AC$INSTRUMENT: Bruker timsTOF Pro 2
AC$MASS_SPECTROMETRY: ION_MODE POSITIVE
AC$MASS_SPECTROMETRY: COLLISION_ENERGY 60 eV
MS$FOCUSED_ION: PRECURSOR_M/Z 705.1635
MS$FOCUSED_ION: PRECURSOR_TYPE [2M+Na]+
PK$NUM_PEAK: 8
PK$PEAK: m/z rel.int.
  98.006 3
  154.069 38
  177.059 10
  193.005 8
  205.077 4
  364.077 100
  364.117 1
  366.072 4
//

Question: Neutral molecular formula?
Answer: C14H19N3O3S2
Question: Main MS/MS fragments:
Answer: 154.069 C8H12NS+
Question: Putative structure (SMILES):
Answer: CC(C)(C)c1nc(CS(=O)(=O)Cc2noc(C3CC3)n2)cs1
Question: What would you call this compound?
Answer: 3-{[(2-tert-butyl-1,3-thiazol-4-yl)methanesulfonyl]methyl}-5-cyclopropyl-1,2,4-oxadiazole
